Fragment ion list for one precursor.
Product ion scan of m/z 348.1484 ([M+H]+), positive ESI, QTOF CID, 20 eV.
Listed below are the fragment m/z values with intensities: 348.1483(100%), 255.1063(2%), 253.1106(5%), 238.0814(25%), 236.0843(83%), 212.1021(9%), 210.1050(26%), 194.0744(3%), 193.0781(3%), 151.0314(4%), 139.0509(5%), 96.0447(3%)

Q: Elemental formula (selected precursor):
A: C18H23ClN3O2+
Q: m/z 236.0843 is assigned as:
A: C13H15ClNO+
Q: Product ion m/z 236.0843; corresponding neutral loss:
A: C5H8N2O
Q: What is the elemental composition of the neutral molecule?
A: C18H22ClN3O2
Q: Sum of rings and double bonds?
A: 9
Q: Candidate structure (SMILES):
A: n1oc(CNC(=O)N2CCC(C)(c3ccc(Cl)cc3)CC2)cc1C
